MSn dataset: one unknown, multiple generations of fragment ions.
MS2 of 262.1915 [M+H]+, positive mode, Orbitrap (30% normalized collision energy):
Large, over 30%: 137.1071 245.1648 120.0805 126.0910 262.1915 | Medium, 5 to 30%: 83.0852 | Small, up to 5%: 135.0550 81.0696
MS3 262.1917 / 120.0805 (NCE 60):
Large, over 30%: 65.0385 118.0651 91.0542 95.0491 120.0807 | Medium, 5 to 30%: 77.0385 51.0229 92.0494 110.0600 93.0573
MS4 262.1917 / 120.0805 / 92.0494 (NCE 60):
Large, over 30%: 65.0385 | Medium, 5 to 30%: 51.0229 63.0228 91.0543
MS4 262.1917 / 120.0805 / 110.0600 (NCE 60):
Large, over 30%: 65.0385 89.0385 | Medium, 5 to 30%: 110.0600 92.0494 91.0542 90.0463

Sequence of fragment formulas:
C15H24N3O+, minus C7H14N2O gives C8H10N+, minus C2H4 gives C6H6N+
- Based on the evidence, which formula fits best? C15H23N3O
- Tentative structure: Cc1ccncc1CCNC(=O)C1CCC(N)CC1
